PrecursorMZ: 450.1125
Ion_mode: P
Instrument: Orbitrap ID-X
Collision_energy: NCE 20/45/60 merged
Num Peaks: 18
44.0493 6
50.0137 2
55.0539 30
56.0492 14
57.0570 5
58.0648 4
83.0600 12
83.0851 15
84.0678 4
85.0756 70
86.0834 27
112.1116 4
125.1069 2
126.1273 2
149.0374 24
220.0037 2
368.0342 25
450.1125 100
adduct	[M+H]+
precursor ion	C18H23F3N3O3S2+
formula	C18H22F3N3O3S2
rdbe	8
name	1-CYCLOHEXYL-4-({4-[5-(TRIFLUOROMETHYL)-1,2-OXAZOL-3-YL]THIOPHEN-2-YL}SULFONYL)PIPERAZINE
smiles	O=S(=O)(c1cc(-c2cc(C(F)(F)F)on2)cs1)N1CCN(C2CCCCC2)CC1
